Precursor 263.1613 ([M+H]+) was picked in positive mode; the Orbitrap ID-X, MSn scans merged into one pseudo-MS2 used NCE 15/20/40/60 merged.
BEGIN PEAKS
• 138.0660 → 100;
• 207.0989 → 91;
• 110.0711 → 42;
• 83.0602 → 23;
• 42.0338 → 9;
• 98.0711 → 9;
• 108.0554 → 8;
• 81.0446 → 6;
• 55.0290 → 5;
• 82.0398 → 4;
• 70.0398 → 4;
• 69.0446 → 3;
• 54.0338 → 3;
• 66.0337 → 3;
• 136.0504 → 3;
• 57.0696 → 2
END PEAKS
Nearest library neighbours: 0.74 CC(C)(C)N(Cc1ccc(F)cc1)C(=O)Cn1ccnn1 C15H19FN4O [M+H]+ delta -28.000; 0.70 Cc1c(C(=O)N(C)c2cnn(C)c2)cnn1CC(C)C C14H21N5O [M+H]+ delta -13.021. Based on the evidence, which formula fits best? C12H18N6O. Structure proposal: Cc1cc(NC(=O)Cn2cncn2)n(C(C)(C)C)n1.
